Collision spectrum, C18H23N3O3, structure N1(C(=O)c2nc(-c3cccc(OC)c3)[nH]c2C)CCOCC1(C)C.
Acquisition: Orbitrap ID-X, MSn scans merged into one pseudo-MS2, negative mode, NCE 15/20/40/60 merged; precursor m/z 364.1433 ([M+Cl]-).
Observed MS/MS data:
high (above 30% of base peak):
172.0642 328.1665
mid (5-30%):
144.0693 186.0799 187.0877 231.0775 256.1092 313.1433
